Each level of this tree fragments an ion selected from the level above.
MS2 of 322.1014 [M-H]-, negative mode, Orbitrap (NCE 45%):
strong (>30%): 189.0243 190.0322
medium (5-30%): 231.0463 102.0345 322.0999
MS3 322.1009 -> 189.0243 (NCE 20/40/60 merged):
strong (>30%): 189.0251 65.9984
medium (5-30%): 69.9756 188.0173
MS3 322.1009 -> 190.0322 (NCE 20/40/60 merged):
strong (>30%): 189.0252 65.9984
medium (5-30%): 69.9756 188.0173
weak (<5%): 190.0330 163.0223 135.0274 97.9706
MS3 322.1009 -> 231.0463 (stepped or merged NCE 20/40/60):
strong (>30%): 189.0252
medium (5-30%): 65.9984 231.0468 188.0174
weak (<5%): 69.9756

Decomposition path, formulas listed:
C18H16N3OS- -(C7H7)-> C11H9N3OS-
Question: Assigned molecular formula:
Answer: C18H17N3OS
Question: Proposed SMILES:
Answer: Cc1ccc(C(=O)c2sc(NCc3ccccc3)nc2N)cc1
